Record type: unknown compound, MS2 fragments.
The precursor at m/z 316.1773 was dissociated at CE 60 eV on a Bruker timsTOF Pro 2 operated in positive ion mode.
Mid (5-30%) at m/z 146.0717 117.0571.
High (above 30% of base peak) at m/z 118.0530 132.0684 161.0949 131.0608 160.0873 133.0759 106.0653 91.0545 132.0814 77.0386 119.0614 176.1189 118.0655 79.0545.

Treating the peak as [M+H]+ leaves a neutral of 316.1773 - 1.0073 = 315.1700 Da.
formula_candidates=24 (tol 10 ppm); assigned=C16H21N5O2; error=+1.6 ppm; rdbe=9
Observed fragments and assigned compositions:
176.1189 C10H14N3+, loss of C6H8N2O2
160.0873 C9H10N3+, loss of C7H12N2O2
133.0759 C8H9N2+, loss of C8H13N3O2
132.0684 C8H8N2+, loss of C8H14N3O2
131.0608 C8H7N2+, loss of C8H15N3O2
119.0614 C7H7N2+, loss of C9H15N3O2
118.0530 C7H6N2+, loss of C9H16N3O2
Give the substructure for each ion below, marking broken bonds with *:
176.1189 *CCCC(*)c1ccc(N(C)C)nn1
160.0873 *CCC(*)c1ccc(N(C)C)nn1
With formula C16H21N5O2, the structure that explains the spectrum is Cc1nc(C)c(C(=O)N2CCCC2c2ccc(N(C)C)nn2)o1.
